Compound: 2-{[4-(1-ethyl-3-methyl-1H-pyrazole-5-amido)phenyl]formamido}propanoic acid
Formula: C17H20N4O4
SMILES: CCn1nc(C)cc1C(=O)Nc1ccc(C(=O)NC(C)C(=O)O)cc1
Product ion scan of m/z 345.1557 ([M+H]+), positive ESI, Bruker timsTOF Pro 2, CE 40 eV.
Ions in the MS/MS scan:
INTENSE [> 30 %]: 137.071 [C7H9N2O+], 109.040 [C5H5N2O+] | MODERATE [5–30 %]: 256.109 [C14H14N3O2+], 146.024 [C8H4NO2+], 121.029 | FAINT [≤ 5 %]: 120.045 [C7H6NO+]
CCS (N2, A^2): 196.8
